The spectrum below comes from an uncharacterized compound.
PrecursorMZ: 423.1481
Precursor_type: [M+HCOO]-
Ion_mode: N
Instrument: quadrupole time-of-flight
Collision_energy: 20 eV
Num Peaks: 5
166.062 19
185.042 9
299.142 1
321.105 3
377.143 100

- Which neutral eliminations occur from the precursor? CH2O2 (formic acid from the adduct) to 377.143
- From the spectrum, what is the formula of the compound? C18H20F2N4O3
- Structure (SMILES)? O=C(Cn1cc(C2CC2)nn1)N1CCOC(c2cccc(OC(F)F)c2)C1
